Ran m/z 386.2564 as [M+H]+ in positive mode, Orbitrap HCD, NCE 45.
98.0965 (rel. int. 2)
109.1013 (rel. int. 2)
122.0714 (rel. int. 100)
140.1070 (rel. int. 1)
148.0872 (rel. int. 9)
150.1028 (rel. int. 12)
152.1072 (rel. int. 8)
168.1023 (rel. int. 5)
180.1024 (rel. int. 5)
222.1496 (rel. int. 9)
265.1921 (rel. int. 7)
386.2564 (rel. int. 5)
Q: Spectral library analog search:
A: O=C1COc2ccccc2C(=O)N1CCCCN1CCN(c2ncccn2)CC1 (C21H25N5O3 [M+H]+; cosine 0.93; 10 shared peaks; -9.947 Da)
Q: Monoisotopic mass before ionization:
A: 385.2478
Q: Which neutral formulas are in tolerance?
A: C19H36N3O3P (-0.8 ppm), C16H34F3N5S (+1.1 ppm), C12H33FN9O2P (+3.2 ppm), C21H31N5O2 (+3.5 ppm), C16H37FN3O4P (-3.8 ppm); 14 CHNOPSFCl formulas within 5 ppm
Q: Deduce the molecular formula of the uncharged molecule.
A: C21H31N5O2
Q: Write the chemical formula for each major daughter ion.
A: 265.1921 C15H25N2O2+; 222.1496 C13H20NO2+; 180.1024 C10H14NO2+; 168.1023 C9H14NO2+; 152.1072 C9H14NO+; 150.1028 C8H12N3+; 148.0872 C8H10N3+; 122.0714 C6H8N3+
Q: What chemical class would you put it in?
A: Piperazines
Q: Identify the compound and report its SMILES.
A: C(CCN1C(=O)CC2(CCCC2)CC1=O)CN1CCN(c2ncccn2)CC1
Q: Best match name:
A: buspirone
